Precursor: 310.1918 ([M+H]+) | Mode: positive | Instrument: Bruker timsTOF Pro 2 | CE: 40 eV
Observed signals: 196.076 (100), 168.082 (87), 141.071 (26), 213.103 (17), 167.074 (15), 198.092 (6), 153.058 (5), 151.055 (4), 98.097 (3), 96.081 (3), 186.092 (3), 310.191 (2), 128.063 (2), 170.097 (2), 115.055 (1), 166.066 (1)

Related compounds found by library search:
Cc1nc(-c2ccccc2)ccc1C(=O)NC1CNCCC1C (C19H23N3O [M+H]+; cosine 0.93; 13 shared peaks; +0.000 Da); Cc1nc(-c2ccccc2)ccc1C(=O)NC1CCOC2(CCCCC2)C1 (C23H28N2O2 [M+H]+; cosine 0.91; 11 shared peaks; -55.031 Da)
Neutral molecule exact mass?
309.1841
Possible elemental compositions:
C19H23N3O (+1.3 ppm), C16H24FN3O2 (-2.4 ppm), C17H28NO2P (-4.0 ppm), C13H28ClN3O3 (+8.4 ppm); 16 CHNOPSFCl formulas within 10 ppm
What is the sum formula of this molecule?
C19H23N3O
Write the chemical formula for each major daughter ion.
213.103 C13H13N2O+; 196.076 C13H10NO+; 168.082 C12H10N+
What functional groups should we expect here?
amide, secondary amine, benzene ring, pyridine, piperidine
SMILES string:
Cc1nc(-c2ccccc2)ccc1C(=O)NC1CCNCC1C
Compound:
2-methyl-N-(3-methylpiperidin-4-yl)-6-phenylpyridine-3-carboxamide
